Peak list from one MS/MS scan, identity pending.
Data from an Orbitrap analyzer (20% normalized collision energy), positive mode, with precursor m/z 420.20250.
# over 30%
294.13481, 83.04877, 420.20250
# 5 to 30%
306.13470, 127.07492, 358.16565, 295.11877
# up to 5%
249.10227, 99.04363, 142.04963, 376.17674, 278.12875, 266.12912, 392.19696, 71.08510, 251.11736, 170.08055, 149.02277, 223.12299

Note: [M+H]+ assumed; M = 420.20250 - 1.0073 = 419.1952 Da.
Tolerance 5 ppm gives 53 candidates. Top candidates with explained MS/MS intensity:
C15H29N7O5S +0.3 ppm, 100%
C23H25N5O3 -1.2 ppm, 100%
C14H27FN9O3P -1.5 ppm, 100%
C15H27ClFN9O2 -1.9 ppm, 100%
Tie-break: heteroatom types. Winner C23H25N5O3 (-1.2 ppm, RDBE 14); runner-up C15H29N7O5S needs more element kinds.
Product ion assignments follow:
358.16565 C21H20N5O+, loss of C2H6O2
306.13470 C17H16N5O+, loss of C6H10O2
295.11877 C16H15N4O2+, loss of C7H11NO
294.13481 C16H16N5O+, loss of C7H10O2
127.07492 C7H11O2+, loss of C16H15N5O
83.04877 C5H7O+, loss of C18H19N5O2
Candidate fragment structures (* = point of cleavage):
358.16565 *C1(*)CCN(C(=O)c2nnn(-c3ccc(CC)cc3)c2-c2cccnc2)CC1
294.13481 *N(*)C(=O)c1nnn(-c2ccc(CC)cc2)c1-c1cccnc1
127.07492 *CCC1(CC*)OCCO1
Compound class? Azoles
The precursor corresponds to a C23H25N5O3 species with structure CCc1ccc(-n2nnc(C(=O)N3CCC4(CC3)OCCO4)c2-c2cccnc2)cc1.
